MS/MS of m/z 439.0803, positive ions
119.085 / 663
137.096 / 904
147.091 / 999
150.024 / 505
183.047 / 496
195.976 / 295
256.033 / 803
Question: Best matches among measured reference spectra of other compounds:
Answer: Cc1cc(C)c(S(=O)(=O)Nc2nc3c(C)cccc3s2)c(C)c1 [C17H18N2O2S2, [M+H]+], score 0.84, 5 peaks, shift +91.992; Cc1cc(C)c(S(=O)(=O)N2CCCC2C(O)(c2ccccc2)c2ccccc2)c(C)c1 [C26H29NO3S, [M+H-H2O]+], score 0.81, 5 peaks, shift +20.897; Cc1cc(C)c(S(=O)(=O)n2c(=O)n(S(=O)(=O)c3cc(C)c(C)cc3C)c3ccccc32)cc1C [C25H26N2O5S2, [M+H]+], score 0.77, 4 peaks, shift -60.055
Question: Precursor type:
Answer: [M+H]+
Question: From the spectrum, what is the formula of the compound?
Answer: C19H22N2O4S3
Question: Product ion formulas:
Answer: 256.033 C10H12N2O2S2+; 150.024 C7H6N2S+; 119.085 C9H11+
Question: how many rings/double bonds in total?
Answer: 10
Question: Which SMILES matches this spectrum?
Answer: CCCS(=O)(=O)c1nc2ccc(NS(=O)(=O)c3cc(C)c(C)cc3C)cc2s1
Question: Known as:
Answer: 2,4,5-TRIMETHYL-N-[2-(PROPANE-1-SULFONYL)-1,3-BENZOTHIAZOL-6-YL]BENZENE-1-SULFONAMIDE
Question: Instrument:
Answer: Orbitrap ID-X
Question: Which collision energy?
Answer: NCE 45%
